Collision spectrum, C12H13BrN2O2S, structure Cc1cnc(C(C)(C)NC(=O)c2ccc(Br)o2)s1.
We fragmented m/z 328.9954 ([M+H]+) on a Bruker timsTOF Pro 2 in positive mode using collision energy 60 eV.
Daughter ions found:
strong, 30-100%: 73.0106, 140.0533
medium, 5-30%: 100.0217, 112.0216
weak, 0-5%: 85.0099, 125.0305
Ion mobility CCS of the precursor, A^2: 164.7
